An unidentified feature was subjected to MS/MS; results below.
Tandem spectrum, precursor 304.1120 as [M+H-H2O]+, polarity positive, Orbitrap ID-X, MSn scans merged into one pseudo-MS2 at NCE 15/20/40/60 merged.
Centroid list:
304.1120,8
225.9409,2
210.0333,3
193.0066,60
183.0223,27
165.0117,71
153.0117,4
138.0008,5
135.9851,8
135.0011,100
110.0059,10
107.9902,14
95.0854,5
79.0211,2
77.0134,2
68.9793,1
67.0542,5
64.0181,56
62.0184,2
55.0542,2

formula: C15H19N3O3S
smiles: O=C(Cn1cnc2sccc2c1=O)NCC1(O)CCCCC1
